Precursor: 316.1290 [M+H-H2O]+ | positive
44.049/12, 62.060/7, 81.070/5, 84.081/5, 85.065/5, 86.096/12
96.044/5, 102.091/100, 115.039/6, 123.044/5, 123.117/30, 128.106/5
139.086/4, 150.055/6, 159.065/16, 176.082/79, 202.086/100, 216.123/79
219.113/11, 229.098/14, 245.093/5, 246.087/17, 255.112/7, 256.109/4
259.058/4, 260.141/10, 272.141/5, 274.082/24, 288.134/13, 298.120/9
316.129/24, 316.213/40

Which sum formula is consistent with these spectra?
C16H19N3O5
Top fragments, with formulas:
274.082 C13H12N3O4+, 246.087 C12H12N3O3+, 229.098 C13H13N2O2+, 176.082 C9H10N3O+, 102.091 C5H12NO+
Structural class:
Organoheterocyclic compounds > Diazines > Pyrimidines and pyrimidine derivatives
Structure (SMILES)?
COC1=Cc2c(nc3n(c2=O)C(C)C(=O)NC3(O)C(C)C)OC=C1
MS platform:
Orbitrap ID-X
Energy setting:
30% (normalized)
